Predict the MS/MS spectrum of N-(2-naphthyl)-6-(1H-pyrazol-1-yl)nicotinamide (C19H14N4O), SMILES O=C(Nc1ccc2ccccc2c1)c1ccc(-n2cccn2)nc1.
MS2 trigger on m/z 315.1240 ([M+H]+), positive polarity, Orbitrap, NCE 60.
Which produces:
over 30%: [144.0551 [C8H6N3+] 172.0501 [C9H6N3O+]]
5 to 30%: [69.0442 [C3H5N2+] 91.0537 115.0537 116.0490 117.0442 117.0567 135.0547 142.0646 [C10H8N+] 145.0631 [C8H7N3+] 162.0656 202.0646 220.0753 229.0760 [C16H9N2+] 247.0864 [C16H11N2O+]]
up to 5%: [96.0439 155.0598]
